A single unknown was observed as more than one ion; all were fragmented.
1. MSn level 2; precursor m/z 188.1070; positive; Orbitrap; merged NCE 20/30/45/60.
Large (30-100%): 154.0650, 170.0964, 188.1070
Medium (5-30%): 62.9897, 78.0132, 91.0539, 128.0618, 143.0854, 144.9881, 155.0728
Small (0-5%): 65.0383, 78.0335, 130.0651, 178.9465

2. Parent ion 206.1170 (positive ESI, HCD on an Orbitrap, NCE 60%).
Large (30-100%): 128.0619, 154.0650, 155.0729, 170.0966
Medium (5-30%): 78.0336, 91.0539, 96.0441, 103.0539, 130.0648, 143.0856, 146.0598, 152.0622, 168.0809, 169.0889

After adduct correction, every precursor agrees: 205.1103 from 188.1070 as [M+H-H2O]+, 205.1097 from 206.1170 as [M+H]+.
1. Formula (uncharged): C12H15NO2
2. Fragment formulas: from the [M+H]+ precursor, 170.0966 C12H12N+; 155.0729 C11H9N+; 154.0650 C11H8N+; 128.0619 C10H8+; 91.0539 C7H7+
3. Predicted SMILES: c1(N2CCCC2)ccc(C)cc1C(=O)O
